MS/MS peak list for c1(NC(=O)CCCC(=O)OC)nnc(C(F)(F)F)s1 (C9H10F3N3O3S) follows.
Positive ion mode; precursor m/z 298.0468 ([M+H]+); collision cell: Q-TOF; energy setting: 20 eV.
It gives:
mass/charge;rel. int.;annotation
129.055;100;C6H9O3+
101.060;72;C5H9O2+
266.021;19;C8H7F3N3O2S+
170.000;15;
238.027;2;C7H7F3N3OS+
CCS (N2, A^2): 156.1
